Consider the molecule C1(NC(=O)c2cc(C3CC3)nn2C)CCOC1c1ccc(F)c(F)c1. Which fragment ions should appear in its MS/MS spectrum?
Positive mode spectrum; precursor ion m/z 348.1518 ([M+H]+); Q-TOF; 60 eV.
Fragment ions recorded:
large (> 30 %): 127.0364 [C7H5F2+]	95.0613	149.0717	80.0501	164.0428 [C10H6F2+]	123.0925
medium (5–30 %): 133.0454	145.0457 [C7H7F2O+]
CCS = 188.7
